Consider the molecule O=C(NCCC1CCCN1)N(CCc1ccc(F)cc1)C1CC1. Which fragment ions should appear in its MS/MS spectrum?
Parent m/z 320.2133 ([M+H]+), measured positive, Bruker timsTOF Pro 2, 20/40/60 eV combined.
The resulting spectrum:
peak_mz  rel. int. %  Annotation
77.0393  3
79.0550  3
81.0707  5  C6H9+
96.0813  3  C6H10N+
98.0605  7  C5H8NO+
98.0970  2  C6H12N+
103.0546  11  C8H7+
123.0610  15  C8H8F+
124.0706  2  C8H9F+
141.1031  100  C7H13N2O+
180.1191  14  C11H15FN+
320.2140  12  C18H27FN3O+
CCS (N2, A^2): 168.5
